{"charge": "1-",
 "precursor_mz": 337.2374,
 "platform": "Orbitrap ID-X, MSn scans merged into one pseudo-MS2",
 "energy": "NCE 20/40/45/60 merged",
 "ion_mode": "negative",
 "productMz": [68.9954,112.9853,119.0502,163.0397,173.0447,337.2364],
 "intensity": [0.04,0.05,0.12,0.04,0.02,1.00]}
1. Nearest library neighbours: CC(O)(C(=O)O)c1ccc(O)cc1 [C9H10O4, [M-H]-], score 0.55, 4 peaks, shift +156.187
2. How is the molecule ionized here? [M-H]-
3. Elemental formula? C20H34O4
4. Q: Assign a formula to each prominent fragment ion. 119.0502 C8H7O-
5. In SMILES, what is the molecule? CC(=CCO)CCC1C(C)(O)CCC2C(C)(C(=O)O)CCCC12C
